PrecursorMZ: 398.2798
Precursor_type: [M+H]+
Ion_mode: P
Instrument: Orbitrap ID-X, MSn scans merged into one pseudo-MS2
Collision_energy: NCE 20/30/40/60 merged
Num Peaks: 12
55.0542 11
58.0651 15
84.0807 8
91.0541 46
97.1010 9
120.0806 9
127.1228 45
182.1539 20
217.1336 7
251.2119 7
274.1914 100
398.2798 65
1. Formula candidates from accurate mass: C14H33F2N9O2 (0.0 ppm), C24H35N3O2 (-1.0 ppm), C15H37FN7O2P (-1.3 ppm), C17H35N9S (-2.7 ppm), C17H32FN9O (+2.9 ppm); 16 CHNOPSFCl formulas within 5 ppm
2. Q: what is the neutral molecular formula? C24H35N3O2
3. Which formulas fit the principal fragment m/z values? 274.1914 C16H24N3O+; 127.1228 C7H15N2+; 91.0541 C7H7+
4. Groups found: amide, lactam, tertiary amine, benzene ring
5. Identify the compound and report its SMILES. O=C(CC1CCCCC1)N1CCCN(C2CCN(Cc3ccccc3)C2=O)CC1
